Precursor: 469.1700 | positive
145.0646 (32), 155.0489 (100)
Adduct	[M+H]+
Formula	C27H24N4O2S
Precursor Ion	C27H25N4O2S+
Class	Naphthalenecarboxylic acids and derivatives
Smiles	O=C(Nc1ccccc1-c1cn2c(CN3CCC(O)C3)csc2n1)c1ccc2ccccc2c1
Instrument	Orbitrap ID-X
Collision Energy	60% (normalized)
